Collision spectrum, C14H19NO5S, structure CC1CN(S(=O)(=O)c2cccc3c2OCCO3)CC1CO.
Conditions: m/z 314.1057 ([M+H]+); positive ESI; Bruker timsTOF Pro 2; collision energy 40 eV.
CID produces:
# Intense
107.0134 [C6H3O2+]	135.0448 [C8H7O2+]
# Moderate
96.0815 [C6H10N+]	114.0921 [C6H12NO+]
# Faint
77.0392 [C6H5+]	79.0548 [C6H7+]	98.0964 [C6H12N+]	199.0066 [C8H7O4S+]
